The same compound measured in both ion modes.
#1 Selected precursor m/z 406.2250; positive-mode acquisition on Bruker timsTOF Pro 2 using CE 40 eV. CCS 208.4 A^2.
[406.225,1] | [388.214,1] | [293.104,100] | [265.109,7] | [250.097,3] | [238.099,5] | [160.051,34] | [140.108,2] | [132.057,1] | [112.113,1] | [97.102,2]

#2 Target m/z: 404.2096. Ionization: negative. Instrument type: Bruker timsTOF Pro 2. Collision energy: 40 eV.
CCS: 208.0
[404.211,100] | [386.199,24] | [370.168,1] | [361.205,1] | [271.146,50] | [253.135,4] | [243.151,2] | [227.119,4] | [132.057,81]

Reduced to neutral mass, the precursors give 405.2177 from 406.2250 as [M+H]+, 405.2169 from 404.2096 as [M-H]-.
Question: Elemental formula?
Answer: C23H27N5O2
Question: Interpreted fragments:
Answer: from the [M-H]- precursor, 386.199 C23H24N5O-; 271.146 C16H19N2O2-; 253.135 C16H17N2O-; 227.119 C14H15N2O-; 132.057 C7H6N3-
Question: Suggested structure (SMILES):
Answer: Cc1ccc(C(=O)N2CC(C)CC(C)C2)cc1NC(=O)c1cnc2c(cnn2C)c1
